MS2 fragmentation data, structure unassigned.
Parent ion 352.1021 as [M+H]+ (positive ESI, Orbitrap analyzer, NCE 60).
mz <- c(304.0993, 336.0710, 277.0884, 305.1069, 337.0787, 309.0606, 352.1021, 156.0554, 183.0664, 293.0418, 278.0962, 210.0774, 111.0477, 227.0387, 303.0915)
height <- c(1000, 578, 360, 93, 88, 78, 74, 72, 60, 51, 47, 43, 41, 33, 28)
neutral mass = 351.0954
neutral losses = CH4S (methanethiol) to 304.0993
formula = C18H14FN5S
rdbe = 14
smiles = CSc1nn(-c2ccccc2)c2ncnc(Nc3ccc(F)cc3)c12
